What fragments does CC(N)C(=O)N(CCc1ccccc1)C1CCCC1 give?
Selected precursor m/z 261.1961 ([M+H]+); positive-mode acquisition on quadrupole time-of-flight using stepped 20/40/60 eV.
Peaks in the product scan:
minor	77.0395 [C6H5+]	79.0553 [C6H7+]	103.0553 [C8H7+]	193.1348 [C11H17N2O+]
intermediate	122.0974 [C8H12N+]	261.1968 [C16H25N2O+]
dominant	105.0708 [C8H9+]	190.1602 [C13H20N+]
